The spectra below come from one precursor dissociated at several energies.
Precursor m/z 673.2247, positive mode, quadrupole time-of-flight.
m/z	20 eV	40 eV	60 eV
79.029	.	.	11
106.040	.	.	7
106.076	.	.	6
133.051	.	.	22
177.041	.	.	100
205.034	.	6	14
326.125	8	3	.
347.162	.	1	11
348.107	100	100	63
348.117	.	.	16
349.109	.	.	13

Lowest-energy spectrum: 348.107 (C16H15N5NaO3+) on top. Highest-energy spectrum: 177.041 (C7H5N4O2+) on top.
Precursor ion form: [2M+Na]+
Fragment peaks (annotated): 348.107 C16H15N5NaO3+; 177.041 C7H5N4O2+; 133.051 C6H5N4+; 79.029 C4H3N2+
Candidate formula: C16H15N5O3
Proposed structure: Cc1cccc(NC(=O)Cn2c(-c3ncccn3)noc2=O)c1C
